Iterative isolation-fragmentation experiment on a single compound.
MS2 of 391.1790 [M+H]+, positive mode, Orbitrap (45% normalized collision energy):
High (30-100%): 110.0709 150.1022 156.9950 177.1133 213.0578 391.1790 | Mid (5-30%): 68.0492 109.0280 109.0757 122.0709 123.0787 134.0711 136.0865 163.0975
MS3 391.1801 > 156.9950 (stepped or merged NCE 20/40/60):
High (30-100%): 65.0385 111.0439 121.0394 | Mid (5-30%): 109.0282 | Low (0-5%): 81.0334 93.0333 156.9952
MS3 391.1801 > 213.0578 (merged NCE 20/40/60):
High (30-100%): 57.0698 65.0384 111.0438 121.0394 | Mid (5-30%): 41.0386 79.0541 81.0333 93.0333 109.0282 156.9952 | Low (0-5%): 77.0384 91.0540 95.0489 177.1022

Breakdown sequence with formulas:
C19H27N4O3S+ -(C13H22N4)-> C6H5O3S+
C19H27N4O3S+ -(C9H14N4)-> C10H13O3S+
Q: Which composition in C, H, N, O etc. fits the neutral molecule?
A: C19H26N4O3S
Q: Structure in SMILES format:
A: CCCCOc1ccc(S(=O)(=O)N2CCN(c3ncncc3C)CC2)cc1
